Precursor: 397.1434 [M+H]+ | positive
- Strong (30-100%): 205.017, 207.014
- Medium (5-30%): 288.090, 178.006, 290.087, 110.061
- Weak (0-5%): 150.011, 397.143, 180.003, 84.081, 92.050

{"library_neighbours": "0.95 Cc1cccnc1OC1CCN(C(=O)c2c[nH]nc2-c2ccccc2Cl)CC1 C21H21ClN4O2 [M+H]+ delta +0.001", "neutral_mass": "396.1353", "candidate_formulas": "C15H26Cl2F4N2O (+0.7 ppm), C21H21ClN4O2 (+2.1 ppm), C15H25ClF4O5 (+8.7 ppm); 159 CHNOPSFCl formulas within 10 ppm", "formula": "C21H21ClN4O2", "precursor_ion": "C21H22ClN4O2+", "smiles": "Cc1ccc(OC2CCN(C(=O)c3c[nH]nc3-c3ccccc3Cl)CC2)nc1", "instrument": "Bruker timsTOF Pro 2", "collision_energy": "stepped 20/40/60 eV", "ccs": "184.6"}
